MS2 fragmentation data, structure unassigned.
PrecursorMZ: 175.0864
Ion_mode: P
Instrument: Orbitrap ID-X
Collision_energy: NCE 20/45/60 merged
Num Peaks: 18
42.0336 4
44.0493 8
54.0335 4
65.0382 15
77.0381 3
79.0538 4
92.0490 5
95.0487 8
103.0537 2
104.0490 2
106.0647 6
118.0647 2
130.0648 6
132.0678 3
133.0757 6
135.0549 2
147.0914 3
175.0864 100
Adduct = [M+H]+
Neutral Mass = 174.0793
Precursor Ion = C10H11N2O+
Fragments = 133.0757 C8H9N2+, 106.0647 C7H8N+, 44.0493 C2H6N+
Diagnostic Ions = 77.0381 = phenyl
Formula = C10H10N2O
Rdbe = 7
Class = Pyrazolines
Np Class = Alkaloids; Anthranilic acid alkaloids
Groups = lactam; benzene ring
Smiles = CC1=NN(c2ccccc2)C(=O)C1
Name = edaravone
Reported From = Homo sapiens
